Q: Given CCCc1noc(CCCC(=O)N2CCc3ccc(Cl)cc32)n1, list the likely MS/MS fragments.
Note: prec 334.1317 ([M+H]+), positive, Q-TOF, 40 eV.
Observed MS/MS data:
strong (>30%): 85.0766 [C4H9N2+] 111.0561 [C5H7N2O+] 139.0514 154.0429 [C8H9ClN+] 180.0221 [C9H7ClNO+] 222.0693 [C12H13ClNO+]
medium (5-30%): 86.0607 [C4H8NO+] 96.0453 [C5H6NO+] 97.0289 119.0735 [C8H9N+] 139.0874 [C7H11N2O+] 162.0123 [C9H5ClN+]
Collision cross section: 178.6
